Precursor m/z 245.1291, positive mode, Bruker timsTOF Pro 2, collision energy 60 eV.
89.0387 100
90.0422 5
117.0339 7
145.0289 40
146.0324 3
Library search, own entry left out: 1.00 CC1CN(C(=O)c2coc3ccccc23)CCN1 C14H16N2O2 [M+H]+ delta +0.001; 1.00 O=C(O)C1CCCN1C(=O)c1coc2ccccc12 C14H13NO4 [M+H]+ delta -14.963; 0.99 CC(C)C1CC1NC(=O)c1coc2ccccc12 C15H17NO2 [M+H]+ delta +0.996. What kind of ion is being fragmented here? [M+H]+. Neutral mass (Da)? 244.1212. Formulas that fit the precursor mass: C14H16N2O2 (+2.6 ppm), C13H21ClO2 (-4.9 ppm), C9H17ClN6 (+6.1 ppm); 12 CHNOPSFCl formulas within 10 ppm. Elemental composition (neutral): C14H16N2O2. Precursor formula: C14H17N2O2+. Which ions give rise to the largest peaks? 145.0289 C9H5O2+, 117.0339 C8H5O+, 89.0387 C7H5+. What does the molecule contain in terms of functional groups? amide; secondary amine; benzene ring; piperazine; furan. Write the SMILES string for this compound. CC1CNCCN1C(=O)c1coc2ccccc12.
